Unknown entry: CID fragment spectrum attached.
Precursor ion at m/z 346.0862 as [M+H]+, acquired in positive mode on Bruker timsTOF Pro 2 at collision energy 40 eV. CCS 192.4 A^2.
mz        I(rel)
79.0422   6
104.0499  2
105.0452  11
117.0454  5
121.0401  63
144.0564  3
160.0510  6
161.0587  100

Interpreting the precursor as [M+H]+ gives M = 346.0862 - 1.0073, i.e. 345.0789 Da.
Mass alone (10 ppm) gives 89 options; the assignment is C16H15N3O4S, error +1.7 ppm, RDBE 11.
Fragment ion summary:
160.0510 C8H6N3O+, loss of C8H10O3S
117.0454 C7H5N2+, loss of C9H11NO4S
79.0422 C5H5N+, loss of C11H11N2O4S
Explained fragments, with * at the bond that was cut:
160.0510 *Nc1cc(-c2cccnc2)on1
79.0422 *c1cccnc1
Here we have 3-ethoxy-N-[5-(pyridin-3-yl)-1,2-oxazol-3-yl]benzene-1-sulfonamide, C16H15N3O4S, whose SMILES is c1(S(=O)(=O)Nc2cc(-c3cccnc3)on2)cccc(OCC)c1.
